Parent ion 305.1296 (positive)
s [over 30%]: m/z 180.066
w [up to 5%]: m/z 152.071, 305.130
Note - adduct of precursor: [M+H]+
Empirical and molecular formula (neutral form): C16H17FN2O3
What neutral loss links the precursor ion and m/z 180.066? C7H8FN
Number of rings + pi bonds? 9
Deduced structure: c1(OCC(=O)NCc2ccccc2F)c(C)n(C)ccc1=O
MS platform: Orbitrap ID-X
CE: NCE 15%
